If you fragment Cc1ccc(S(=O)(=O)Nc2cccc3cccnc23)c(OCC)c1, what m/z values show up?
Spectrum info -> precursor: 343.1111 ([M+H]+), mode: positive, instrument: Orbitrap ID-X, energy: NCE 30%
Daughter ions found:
{107.049 (6), 135.080 (3), 143.060 (13), 144.068 (100), 151.075 (6), 153.091 (9), 199.042 (18), 207.022 (6)}
